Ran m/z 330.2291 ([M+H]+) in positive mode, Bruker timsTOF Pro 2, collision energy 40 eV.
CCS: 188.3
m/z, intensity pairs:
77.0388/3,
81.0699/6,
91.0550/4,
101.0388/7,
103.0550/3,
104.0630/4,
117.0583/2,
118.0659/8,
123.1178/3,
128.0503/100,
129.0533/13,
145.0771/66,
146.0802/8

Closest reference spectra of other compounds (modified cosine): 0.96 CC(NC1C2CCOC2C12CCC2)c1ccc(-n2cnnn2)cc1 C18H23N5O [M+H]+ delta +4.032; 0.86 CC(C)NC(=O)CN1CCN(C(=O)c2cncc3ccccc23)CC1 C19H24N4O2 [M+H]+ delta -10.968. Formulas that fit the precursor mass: C10H29ClFN9 (-0.1 ppm), C18H27N5O (+0.8 ppm), C17H32ClN3O (-4.8 ppm); 12 CHNOPSFCl formulas within 10 ppm. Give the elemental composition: C18H27N5O. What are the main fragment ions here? 118.0659 C8H8N+; 104.0630 C8H8+; 101.0388 C8H5+; 91.0550 C7H7+; 81.0699 C6H9+; 77.0388 C6H5+. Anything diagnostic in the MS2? 91.0550 = benzyl/tropylium, 77.0388 = phenyl. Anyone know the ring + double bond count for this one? 8. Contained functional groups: secondary amine; benzene ring. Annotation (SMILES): CC(NCC1CCCOC1C(C)C)c1ccc(-n2cnnn2)cc1.
